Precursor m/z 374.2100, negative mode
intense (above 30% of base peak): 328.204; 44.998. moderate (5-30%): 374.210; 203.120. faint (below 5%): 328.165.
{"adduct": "[M+HCOO]-", "candidate_formulas": "C17H32NO3P (-0.6 ppm), C16H28FN3O3 (+1.0 ppm), C14H30F3N3S (+1.7 ppm), C19H27N3O2 (+4.5 ppm); 10 CHNOPSFCl formulas within 5 ppm", "formula": "C19H27N3O2", "fragments": "328.204 C19H26N3O2-; 203.120 C12H15N2O-", "neutral_losses": "CH2O2 (formic acid from the adduct) to 328.204", "name": "N-cyclohexyl-N'-[3-(1-piperidinylcarbonyl)phenyl]urea", "smiles": "O=C(Nc1cccc(C(=O)N2CCCCC2)c1)NC1CCCCC1", "instrument": "Orbitrap ID-X", "collision_energy": "15% (normalized)"}
